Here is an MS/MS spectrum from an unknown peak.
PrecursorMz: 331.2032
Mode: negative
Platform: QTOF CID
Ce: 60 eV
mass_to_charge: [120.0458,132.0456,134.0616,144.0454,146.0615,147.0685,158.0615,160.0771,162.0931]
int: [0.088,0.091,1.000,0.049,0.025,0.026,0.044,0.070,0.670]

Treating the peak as [M-H]- leaves a neutral of 331.2032 + 1.0073 = 332.2105 Da.
Elemental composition C19H28N2O3 (+1.5 ppm, RDBE 7), picked from 18 formulas within 10 ppm.
Interpretation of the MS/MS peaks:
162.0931 C10H12NO-, loss of C9H15NO2
160.0771 C10H10NO-, loss of C9H17NO2
134.0616 C8H8NO-, loss of C11H19NO2
132.0456 C8H6NO-, loss of C11H21NO2
120.0458 C7H6NO-, loss of C12H21NO2
Annotation: c12cccc(O)c1N(C(=O)CCCCN1CCOCC1)CCC2C, C19H28N2O3
